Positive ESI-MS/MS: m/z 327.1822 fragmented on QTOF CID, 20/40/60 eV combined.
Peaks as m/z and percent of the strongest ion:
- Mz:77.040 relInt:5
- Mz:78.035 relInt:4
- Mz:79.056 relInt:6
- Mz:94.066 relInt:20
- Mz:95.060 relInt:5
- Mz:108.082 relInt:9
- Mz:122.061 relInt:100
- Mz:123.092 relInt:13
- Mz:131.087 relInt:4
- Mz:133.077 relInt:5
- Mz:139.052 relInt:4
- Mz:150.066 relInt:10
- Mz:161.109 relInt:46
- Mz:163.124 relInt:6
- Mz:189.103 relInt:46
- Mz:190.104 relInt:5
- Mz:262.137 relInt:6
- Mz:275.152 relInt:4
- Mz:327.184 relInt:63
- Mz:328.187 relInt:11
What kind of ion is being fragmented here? [M+NH4]+. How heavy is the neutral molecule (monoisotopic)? 309.1477. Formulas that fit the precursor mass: C10H21ClFN7O (+1.2 ppm), C18H19N3O2 (+2.1 ppm), C10H20F5N3O2 (+2.6 ppm), C8H17F2N9O2 (+3.4 ppm), C11H24FN5S2 (+8.6 ppm); 26 CHNOPSFCl formulas within 10 ppm. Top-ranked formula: C18H19N3O2. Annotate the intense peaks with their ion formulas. 262.137 C17H16N3+, 189.103 C11H13N2O+, 161.109 C10H13N2+, 123.092 C7H11N2+, 122.061 C7H8NO+, 108.082 C7H10N+, 95.060 C5H7N2+, 94.066 C6H8N+. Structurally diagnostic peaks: 77.040 = phenyl. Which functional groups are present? amide; tertiary amine; nitrile; benzene ring; piperazine; furan. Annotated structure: Cc1cc(C#N)ccc1C(=O)N1CCN(Cc2ccco2)CC1.
